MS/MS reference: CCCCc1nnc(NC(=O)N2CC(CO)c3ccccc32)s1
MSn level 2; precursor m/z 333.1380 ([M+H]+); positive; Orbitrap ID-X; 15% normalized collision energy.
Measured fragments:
132.0805:4 150.0911:78 158.0744:3 176.0705:9 184.0537:25 194.0808:2 333.1371:100
